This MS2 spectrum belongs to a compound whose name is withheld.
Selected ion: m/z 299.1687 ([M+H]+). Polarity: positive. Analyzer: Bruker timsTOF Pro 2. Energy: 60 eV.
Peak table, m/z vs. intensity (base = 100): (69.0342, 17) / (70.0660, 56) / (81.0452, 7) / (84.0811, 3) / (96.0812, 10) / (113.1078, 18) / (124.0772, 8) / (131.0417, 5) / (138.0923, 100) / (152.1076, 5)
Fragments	138.0923 C8H12NO+; 113.1078 C6H13N2+; 70.0660 C4H8N+
Diagnostic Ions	84.0811 = tetrahydropyridinium (piperidine type)
Formula	C14H20F2N4O
Smiles	C1CC1C(=O)NC1CCN(Cc2nccn2C(F)F)CC1
Name	N-(1-{[1-(difluoromethyl)-1H-imidazol-2-yl]methyl}piperidin-4-yl)cyclopropanecarboxamide
